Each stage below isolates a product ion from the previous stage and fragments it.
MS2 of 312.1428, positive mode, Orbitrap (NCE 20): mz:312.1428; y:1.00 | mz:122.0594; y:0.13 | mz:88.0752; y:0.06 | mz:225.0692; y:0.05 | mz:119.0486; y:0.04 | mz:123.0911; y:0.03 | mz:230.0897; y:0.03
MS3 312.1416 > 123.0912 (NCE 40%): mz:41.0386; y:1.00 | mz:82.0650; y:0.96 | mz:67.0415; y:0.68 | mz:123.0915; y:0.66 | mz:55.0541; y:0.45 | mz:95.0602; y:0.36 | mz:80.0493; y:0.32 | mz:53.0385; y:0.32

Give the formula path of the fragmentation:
C14H17F3N5+ -(C7H6F3N3)-> C7H11N2+
Anyone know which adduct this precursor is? [M+H]+
What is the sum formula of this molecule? C14H16F3N5
What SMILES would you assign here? Cc1nc(N2CC(Cn3ccnc3C)C2)cc(C(F)(F)F)n1
